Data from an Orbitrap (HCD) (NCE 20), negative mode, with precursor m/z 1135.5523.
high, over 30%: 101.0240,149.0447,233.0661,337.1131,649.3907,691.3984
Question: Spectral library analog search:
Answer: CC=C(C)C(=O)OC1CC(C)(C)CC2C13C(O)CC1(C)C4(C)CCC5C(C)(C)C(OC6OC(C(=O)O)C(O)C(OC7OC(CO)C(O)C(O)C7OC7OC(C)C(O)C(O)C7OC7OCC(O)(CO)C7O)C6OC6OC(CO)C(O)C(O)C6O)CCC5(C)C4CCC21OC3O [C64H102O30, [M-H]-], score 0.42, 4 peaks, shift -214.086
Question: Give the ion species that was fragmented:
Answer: [M+HCOO]-
Question: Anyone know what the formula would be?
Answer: C53H86O23
Question: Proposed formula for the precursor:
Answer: C54H87O25-
Question: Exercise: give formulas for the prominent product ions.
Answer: 337.1131 C13H21O10-, 233.0661 C9H13O7-, 149.0447 C5H9O5-, 101.0240 C4H5O3-
Question: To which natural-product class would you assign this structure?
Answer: Terpenoids > Triterpenoids > Oleanane triterpenoids
Question: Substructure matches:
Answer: ester, alcohol, glycoside
Question: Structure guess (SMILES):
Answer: CC1OC(OC2C(OC(=O)C34CCC(C)(C)CC3C3=CCC5C6(C)CC(O)C(OC7OC(CO)C(O)C(O)C7O)C(C)(CO)C6CCC5(C)C3(C)CC4)OC(CO)C(O)C2O)C(O)C(O)C1OC1OCC(O)C(O)C1O
Question: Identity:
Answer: Polygalasaponin F
Question: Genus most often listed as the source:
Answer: Polygala
